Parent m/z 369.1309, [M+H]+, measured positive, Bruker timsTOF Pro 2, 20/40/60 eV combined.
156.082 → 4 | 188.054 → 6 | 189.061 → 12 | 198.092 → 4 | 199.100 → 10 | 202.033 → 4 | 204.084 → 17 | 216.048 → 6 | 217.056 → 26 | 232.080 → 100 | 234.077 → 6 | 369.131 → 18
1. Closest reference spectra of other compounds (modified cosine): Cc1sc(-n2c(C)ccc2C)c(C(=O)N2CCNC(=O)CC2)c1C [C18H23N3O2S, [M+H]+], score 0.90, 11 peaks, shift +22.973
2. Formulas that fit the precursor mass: C11H21ClF4N4O3 (-0.6 ppm), C17H24N2O3S2 (+2.1 ppm), C11H18F2N6O6 (-5.3 ppm), C16H23F3O4S (-8.9 ppm), C10H16ClF3N10 (+9.8 ppm); 113 CHNOPSFCl formulas within 10 ppm
3. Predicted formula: C17H24N2O3S2
4. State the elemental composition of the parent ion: C17H25N2O3S2+
5. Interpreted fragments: 232.080 C13H14NOS+, 217.056 C12H11NOS+, 216.048 C12H10NOS+, 204.084 C12H14NS+, 189.061 C11H11NS+, 188.054 C11H10NS+
6. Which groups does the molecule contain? amide; sulfone; thiophene
7. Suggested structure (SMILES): Cc1sc(-n2c(C)ccc2C)c(C(=O)NCCCS(C)(=O)=O)c1C
